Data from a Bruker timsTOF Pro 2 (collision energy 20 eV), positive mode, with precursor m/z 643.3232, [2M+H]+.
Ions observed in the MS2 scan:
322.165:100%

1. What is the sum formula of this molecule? C17H23NO5
2. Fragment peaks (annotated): 322.165 C17H24NO5+
